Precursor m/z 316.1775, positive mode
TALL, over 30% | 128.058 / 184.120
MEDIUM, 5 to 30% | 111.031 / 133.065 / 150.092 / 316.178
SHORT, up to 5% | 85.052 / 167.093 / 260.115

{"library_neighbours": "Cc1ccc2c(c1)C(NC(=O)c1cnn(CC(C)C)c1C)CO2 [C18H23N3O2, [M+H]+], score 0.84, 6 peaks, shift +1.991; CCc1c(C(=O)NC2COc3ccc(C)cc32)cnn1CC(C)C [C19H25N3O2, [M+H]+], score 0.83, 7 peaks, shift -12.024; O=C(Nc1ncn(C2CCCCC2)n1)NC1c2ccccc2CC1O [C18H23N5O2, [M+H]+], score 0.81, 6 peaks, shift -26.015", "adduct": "[M+H]+", "formula": "C16H21N5O2", "smiles": "C1c2ccccc2C(NC(=O)Nc2ncn(C(C)(C)C)n2)C1O", "instrument": "Bruker timsTOF Pro 2", "collision_energy": "20 eV", "ccs": "180.3"}
